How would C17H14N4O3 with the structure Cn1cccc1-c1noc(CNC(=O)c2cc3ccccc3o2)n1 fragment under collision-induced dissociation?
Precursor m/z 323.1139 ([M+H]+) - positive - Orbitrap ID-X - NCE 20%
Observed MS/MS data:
81.0571	41	C5H7N+
122.0710	851	C6H8N3+
145.0282	722	C9H5O2+
174.0549	999	C10H8NO2+
202.0498	265
205.0722	22	C9H9N4O2+
323.1136	90	C17H15N4O3+
